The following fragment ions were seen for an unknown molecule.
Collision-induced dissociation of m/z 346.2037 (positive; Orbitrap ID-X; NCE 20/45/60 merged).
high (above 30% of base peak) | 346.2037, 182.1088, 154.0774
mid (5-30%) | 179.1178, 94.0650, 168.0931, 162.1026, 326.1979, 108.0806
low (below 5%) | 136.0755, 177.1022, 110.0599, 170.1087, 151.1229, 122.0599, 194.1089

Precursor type [M+H]+; M(neutral) = 346.2037 - 1.0073 = 345.1964 Da.
formula_candidates=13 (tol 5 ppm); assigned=C18H24FN5O; error=-0.2 ppm; rdbe=9
Main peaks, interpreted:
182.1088 C9H13FN3+, loss of C9H12N2O
179.1178 C10H15N2O+, loss of C8H10FN3
168.0931 C8H11FN3+, loss of C10H14N2O
154.0774 C7H9FN3+, loss of C11H16N2O
94.0650 C6H8N+, loss of C12H17FN4O
This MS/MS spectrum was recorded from CCc1ncnc(N2CCCN(Cc3ccn(C)c(=O)c3)CC2)c1F, which has the formula C18H24FN5O.
